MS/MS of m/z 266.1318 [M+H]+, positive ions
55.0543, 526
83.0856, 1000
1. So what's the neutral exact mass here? 265.1249
2. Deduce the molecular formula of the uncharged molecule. C13H19N3OS
3. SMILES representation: CC1(C(=O)Nc2nc3c(s2)CNCC3)CCCC1
4. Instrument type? Orbitrap ID-X
5. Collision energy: NCE 60
